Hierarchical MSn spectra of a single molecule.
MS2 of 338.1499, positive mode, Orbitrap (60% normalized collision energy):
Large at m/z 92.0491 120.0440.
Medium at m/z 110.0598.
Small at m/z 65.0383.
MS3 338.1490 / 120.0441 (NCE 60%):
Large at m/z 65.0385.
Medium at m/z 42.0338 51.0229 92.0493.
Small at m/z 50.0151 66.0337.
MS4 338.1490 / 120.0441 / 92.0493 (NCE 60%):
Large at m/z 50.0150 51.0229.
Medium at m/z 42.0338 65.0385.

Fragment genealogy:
C19H20N3O3+, minus C12H14N2O2 gives C7H6NO+, minus CO gives C6H6N+
adduct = [M+H]+
formula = C19H19N3O3
smiles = Cc1ccc(C(=O)NCCCNc2cc(=O)oc3ccccc23)cn1
name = 6-methyl-N-{3-[(2-oxo-2H-chromen-4-yl)amino]propyl}nicotinamide
